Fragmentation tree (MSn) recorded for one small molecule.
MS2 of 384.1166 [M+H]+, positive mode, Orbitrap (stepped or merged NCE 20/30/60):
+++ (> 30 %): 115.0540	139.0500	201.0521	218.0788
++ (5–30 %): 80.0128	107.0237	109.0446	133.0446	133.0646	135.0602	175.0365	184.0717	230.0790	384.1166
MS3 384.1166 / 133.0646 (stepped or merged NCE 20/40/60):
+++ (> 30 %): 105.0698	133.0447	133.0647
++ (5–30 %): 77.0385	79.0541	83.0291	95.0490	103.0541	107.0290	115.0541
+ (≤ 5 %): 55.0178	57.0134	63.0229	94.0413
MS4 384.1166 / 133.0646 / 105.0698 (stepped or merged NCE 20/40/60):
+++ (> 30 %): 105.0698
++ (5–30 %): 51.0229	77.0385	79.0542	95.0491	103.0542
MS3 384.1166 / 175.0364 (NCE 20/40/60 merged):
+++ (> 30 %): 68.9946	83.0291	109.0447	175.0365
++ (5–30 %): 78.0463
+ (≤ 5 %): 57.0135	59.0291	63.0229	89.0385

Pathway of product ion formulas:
C17H17F3N3O4+, minus C8H8F3N3O3 gives C9H9O+, minus CO gives C8H9+
C17H17F3N3O4+, minus C9H11N3O3 gives C8H6F3O+
1. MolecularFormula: C17H16F3N3O4
2. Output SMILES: COC(=O)c1cnn(CC(=O)NC2(c3ccc(OC(F)(F)F)cc3)CC2)c1
